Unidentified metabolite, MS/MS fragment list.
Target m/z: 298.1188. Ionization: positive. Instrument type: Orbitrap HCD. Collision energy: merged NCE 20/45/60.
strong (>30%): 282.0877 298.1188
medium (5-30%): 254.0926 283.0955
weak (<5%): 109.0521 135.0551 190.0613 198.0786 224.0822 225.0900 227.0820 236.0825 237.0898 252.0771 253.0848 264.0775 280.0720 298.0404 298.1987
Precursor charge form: [M+H]+. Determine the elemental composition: C16H15N3O3. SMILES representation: COc1cc2ncnc(Nc3ccc(O)cc3)c2cc1OC. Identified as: JANEX-1.
